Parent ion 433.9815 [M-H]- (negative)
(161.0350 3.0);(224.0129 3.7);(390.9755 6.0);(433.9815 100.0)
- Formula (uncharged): C17H14BrN3O4S
- Write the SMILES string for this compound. c1ccc(-c2nnco2)cc1S(=O)(=O)NC(=O)Cc1ccc(Br)cc1C
- Which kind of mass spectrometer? Orbitrap ID-X
- Which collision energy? NCE 20
